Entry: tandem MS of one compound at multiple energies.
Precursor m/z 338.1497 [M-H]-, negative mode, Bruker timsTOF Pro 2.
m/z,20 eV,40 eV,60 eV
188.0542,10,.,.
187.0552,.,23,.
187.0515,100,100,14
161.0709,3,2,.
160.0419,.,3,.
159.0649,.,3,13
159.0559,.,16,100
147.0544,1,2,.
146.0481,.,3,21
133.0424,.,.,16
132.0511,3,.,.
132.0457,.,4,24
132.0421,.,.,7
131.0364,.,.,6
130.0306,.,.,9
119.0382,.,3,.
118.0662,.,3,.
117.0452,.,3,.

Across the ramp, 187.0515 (C10H7N2O2-) is the base peak at the low end and 159.0559 (C9H7N2O-) at the high end.
Question: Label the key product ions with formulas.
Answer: 187.0515 C10H7N2O2-, 159.0559 C9H7N2O-, 146.0481 C8H6N2O-, 133.0424 C7H5N2O-, 132.0457 C8H6NO-
Question: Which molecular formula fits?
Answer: C19H21N3O3
Question: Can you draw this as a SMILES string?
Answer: c1c(C)c(C#N)c(=O)n(CC(=O)Nc2ccccc2OCCC)c1C
